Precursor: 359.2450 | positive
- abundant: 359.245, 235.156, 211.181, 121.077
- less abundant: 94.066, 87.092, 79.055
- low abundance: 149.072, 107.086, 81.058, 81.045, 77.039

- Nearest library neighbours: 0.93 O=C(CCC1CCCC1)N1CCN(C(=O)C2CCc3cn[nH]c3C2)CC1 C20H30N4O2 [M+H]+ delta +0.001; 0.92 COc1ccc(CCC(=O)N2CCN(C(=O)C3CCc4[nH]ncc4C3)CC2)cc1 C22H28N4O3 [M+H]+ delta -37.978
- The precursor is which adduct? [M+H]+
- What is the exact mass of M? 358.2369
- Candidate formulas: C15H33F3N4S (-0.2 ppm), C20H30N4O2 (+2.4 ppm), C17H34ClF3N2 (+4.1 ppm); 24 CHNOPSFCl formulas within 10 ppm
- Predicted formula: C20H30N4O2
- Proposed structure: O=C(CCC1CCCC1)N1CCN(C(=O)C2CCc3[nH]ncc3C2)CC1
- Instrument: Bruker timsTOF Pro 2
- Which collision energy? 20/40/60 eV combined
- CCS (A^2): 189.1
